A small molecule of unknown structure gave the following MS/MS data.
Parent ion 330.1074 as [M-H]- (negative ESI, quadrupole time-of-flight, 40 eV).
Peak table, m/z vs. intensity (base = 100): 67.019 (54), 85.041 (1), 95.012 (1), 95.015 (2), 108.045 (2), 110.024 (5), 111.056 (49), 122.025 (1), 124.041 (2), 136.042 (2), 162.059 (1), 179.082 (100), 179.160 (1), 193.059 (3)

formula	C14H16F3N3O3
smiles	FC(F)(F)C1(NC(=O)N2CCN(C(=O)c3ccco3)CC2)CC1
